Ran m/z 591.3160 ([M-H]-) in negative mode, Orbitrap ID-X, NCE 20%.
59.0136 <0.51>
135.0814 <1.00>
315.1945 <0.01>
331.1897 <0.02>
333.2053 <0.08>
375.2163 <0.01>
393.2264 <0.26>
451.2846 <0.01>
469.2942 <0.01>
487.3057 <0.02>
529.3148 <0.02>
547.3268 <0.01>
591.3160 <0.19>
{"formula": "C32H48O10", "fragments": "393.2264 C22H33O6-, 333.2053 C20H29O4-, 135.0814 C9H11O-, 59.0136 C2H3O2-", "class": "Triterpenoids", "np_class": "Terpenoids / Triterpenoids / Cucurbitane triterpenoids", "smiles": "OC(C)(C(=O)CCC(C)(C)OC(C)=O)C1C(O)CC2(C)C3CC=C(C(C)(C)C(=O)O)C(CC(=O)O)C3(C)C(=O)CC12C", "reported_from": "Trichosanthes cucumeroides"}
